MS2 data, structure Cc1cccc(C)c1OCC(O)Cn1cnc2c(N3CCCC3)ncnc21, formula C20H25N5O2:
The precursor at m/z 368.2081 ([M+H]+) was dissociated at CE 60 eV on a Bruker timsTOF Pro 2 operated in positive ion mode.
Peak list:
134.0593 0.17
160.0625 0.22
174.0781 0.10
190.1090 0.08
202.1095 1.00
230.1406 0.31
